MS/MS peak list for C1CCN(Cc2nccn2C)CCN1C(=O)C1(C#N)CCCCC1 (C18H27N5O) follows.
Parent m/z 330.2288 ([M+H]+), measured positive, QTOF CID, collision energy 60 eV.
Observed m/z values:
-----
79.0546 [6.2] C6H7+,
81.0702 [35.4] C6H9+,
82.0654 [2.7] C5H8N+,
91.0543 [2.6] C7H7+,
95.0607 [100.0] C5H7N2+,
108.0811 [15.5] C7H10N+,
112.0999 [3.1] C6H12N2+,
149.0716 [7.9] C8H9N2O+,
177.1019 [5.4] C10H13N2O+,
193.1336 [2.2] C11H17N2O+,
205.1343 [98.5] C12H17N2O+
-----
CCS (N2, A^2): 178.1
